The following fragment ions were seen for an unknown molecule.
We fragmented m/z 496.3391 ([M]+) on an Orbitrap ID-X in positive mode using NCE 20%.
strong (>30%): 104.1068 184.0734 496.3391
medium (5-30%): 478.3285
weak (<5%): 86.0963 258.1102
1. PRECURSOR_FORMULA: C24H51NO7P+
2. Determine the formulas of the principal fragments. 478.3285 C24H49NO6P+; 184.0734 C5H15NO4P+; 104.1068 C5H14NO+
3. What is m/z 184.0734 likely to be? C5H15NO4P+
4. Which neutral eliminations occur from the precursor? H2O (water) to 478.3285
5. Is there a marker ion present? 184.0734 = phosphocholine head group; 104.1068 = choline
6. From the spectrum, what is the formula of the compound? C24H51NO7P+
7. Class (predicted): Lipids and lipid-like molecules > Glycerophospholipids > Glycerophosphocholines
8. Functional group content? ester, alcohol, quaternary ammonium, phosphate, long alkyl chain
9. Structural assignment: CCCCCCCCCCCCCCCC(=O)OCC(O)COP(=O)(O)OCC[N+](C)(C)C
